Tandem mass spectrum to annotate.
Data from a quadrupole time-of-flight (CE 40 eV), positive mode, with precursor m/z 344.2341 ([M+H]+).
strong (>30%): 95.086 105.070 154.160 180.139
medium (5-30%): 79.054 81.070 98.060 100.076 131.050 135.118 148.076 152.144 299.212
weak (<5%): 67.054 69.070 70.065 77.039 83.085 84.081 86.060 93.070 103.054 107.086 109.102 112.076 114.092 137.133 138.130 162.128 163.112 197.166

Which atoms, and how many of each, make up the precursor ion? C20H30N3O2+
Peak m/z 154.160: C10H20N+
Which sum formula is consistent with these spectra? C20H29N3O2
Assigned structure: NC(=O)Cc1ccc(CNC(=O)N2CCCC(C3CCCC3)C2)cc1
